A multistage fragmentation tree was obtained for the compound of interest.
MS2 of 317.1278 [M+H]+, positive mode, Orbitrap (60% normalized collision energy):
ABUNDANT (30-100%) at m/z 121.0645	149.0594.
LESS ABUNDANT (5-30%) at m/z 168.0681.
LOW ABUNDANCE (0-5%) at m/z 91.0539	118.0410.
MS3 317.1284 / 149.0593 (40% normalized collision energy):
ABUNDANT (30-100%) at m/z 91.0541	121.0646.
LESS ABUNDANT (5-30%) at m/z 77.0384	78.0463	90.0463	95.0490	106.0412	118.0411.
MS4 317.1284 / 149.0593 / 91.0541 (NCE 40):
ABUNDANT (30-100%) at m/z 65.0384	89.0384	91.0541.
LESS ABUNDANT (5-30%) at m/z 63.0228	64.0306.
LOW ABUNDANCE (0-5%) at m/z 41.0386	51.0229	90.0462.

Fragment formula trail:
C20H17N2O2+, minus C11H8N2 gives C9H9O2+, minus C2H2O2 gives C7H7+
Determine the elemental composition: C20H16N2O2. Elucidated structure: CC(=O)Oc1ccc(Cn2cnc3cc4ccccc4cc32)cc1.
